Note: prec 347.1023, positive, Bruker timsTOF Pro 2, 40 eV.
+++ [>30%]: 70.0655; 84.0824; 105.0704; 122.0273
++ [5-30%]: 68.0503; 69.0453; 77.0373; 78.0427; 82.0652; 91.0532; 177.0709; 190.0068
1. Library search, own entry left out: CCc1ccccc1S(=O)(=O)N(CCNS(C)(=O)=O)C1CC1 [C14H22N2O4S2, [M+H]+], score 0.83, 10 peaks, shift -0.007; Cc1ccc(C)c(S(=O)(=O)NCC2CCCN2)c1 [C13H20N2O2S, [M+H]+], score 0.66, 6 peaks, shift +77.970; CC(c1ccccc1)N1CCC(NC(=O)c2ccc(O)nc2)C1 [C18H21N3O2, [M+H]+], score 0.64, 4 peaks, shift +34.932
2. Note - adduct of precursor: [M+Na]+
3. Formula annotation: C13H19F3N2O2S
4. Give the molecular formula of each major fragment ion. 122.0273 C3H8NO2S+; 105.0704 C8H9+; 91.0532 C7H7+; 70.0655 C4H8N+; 68.0503 C4H6N+
5. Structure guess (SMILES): Cc1ccc(CC(C)N(C)S(=O)(=O)NCC(F)(F)F)cc1
